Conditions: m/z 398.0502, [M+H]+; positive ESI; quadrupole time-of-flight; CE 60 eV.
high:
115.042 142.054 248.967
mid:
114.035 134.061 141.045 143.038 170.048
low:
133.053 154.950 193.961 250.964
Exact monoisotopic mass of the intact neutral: 397.0426. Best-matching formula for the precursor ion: C19H17BrN3O2+. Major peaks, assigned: 248.967 C10H6BrN2O+; 170.048 C10H6N2O+; 142.054 C9H6N2+; 134.061 C8H8NO+; 115.042 C8H5N+. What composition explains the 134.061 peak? C8H8NO+. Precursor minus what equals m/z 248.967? C9H11NO. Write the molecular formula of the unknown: C19H16BrN3O2. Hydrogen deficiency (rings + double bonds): 13. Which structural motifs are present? amide, methoxy, benzene ring, pyrazole, aryl bromide. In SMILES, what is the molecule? COc1ccc2c(c1)CCN2C(=O)c1ccn(-c2cccc(Br)c2)n1.
